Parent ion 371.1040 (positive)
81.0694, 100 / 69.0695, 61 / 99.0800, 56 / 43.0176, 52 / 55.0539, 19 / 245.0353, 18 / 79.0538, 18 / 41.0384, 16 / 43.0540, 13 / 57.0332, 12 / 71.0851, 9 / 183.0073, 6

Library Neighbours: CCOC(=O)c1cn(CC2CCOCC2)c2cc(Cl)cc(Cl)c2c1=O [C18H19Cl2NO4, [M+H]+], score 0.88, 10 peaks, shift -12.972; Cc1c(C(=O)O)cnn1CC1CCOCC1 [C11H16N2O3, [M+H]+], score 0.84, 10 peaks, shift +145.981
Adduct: [M+H]+
Neutral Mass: 370.0963
Formula: C17H17F3N2O2S
Groups: amide; benzene ring; thiazole; trifluoromethyl
Smiles: CC1(C(=O)Nc2nc(-c3cccc(C(F)(F)F)c3)cs2)CCOCC1
Instrument: Orbitrap ID-X
Collision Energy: 60% (normalized)
